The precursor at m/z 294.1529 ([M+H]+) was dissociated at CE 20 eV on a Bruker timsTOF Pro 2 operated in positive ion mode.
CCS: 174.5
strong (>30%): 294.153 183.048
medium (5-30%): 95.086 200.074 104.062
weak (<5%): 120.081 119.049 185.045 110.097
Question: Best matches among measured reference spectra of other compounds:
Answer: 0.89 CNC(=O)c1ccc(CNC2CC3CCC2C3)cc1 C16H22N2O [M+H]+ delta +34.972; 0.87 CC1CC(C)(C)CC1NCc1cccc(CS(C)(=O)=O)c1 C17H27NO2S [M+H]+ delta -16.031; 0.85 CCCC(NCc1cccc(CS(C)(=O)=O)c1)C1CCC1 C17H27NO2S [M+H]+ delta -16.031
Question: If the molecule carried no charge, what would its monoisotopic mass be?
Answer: 293.1449
Question: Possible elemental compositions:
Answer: C16H23NO2S (+2.3 ppm), C13H22ClF2N3 (-4.8 ppm), C11H24ClN5S (+5.2 ppm), C16H20FNO3 (+9.9 ppm); 14 CHNOPSFCl formulas within 10 ppm
Question: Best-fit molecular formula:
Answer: C16H23NO2S
Question: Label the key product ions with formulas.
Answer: 200.074 C9H14NO2S+, 183.048 C9H11O2S+, 120.081 C8H10N+, 104.062 C8H8+, 95.086 C7H11+
Question: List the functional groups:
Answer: sulfone, secondary amine, benzene ring
Question: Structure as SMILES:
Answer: O=S(C)(=O)Cc1ccc(CNC2CC3CCC2C3)cc1
